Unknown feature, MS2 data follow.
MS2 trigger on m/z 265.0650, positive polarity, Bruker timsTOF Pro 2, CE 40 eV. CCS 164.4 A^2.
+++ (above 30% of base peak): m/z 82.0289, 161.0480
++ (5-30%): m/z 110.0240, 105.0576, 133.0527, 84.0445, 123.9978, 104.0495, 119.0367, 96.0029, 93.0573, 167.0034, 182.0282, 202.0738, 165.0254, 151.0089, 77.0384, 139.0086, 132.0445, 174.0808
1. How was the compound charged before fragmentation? [M+H]+
2. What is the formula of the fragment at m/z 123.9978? C6H4OS+
3. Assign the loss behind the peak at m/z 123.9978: C6H9N2O2
4. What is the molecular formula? C12H12N2O3S
5. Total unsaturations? 8
6. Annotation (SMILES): C(=O)(Nc1cccc(S(C)=O)c1)c1cc(C)no1
